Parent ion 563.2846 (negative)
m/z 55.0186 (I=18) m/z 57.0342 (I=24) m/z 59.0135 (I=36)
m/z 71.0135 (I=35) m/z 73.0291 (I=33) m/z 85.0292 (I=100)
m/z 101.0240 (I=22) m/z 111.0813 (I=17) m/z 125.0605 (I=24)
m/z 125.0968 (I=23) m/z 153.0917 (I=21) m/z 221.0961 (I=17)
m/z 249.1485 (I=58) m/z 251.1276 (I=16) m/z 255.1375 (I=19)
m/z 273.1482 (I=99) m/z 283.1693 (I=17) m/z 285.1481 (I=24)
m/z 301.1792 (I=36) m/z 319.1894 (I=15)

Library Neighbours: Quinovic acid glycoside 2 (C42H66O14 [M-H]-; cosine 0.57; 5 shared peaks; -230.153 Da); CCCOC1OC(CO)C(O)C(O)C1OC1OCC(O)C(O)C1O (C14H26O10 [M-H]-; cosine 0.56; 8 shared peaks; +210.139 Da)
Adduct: [M+HCOO]-
Formula: C29H42O8
Diagnostic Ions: 59.0135 = acetate or sugar cross-ring ion
Class: Prenol lipids / Triterpenoids
Np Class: Terpenoids / Steroids / Ecdysteroids
Smiles: CC1C(=O)OC(C)C1CC(=O)C(C)(O)C1CCC2(O)C3=CC(=O)C4CC(O)C(O)CC4(C)C3CCC12C
Main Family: Lamiaceae
Instrument: Orbitrap ID-X
Collision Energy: NCE 60%
